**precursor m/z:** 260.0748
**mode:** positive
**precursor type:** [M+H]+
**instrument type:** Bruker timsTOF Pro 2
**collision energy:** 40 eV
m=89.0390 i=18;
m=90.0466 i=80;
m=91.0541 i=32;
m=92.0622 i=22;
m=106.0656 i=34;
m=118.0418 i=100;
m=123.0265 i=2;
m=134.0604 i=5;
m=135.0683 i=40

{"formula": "C14H13NO2S", "smiles": "NC(=O)c1ccc(CSc2ccc(O)cc2)cc1"}
